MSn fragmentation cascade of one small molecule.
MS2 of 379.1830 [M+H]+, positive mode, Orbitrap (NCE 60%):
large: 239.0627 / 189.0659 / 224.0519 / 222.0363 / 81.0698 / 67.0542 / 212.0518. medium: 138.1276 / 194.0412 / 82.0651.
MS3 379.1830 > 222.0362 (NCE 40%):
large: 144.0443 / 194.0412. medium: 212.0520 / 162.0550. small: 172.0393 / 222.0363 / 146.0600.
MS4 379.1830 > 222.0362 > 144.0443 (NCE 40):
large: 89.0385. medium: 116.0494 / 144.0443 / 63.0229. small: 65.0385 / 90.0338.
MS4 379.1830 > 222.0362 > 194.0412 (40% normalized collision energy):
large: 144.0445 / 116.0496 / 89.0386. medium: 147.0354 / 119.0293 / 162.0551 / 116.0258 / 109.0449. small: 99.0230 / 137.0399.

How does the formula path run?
C20H25F2N2O3+ -(C9H19NO)-> C11H6F2NO2+ -(C2F2O)-> C9H6NO+
C20H25F2N2O3+ -(C9H19NO)-> C11H6F2NO2+ -(CO)-> C10H6F2NO+
formula: C20H24F2N2O3
name: HPGDS inhibitor 2
smiles: CC(C)(O)C1CCC(NC(=O)c2cnc3cc(OC(F)F)ccc3c2)CC1
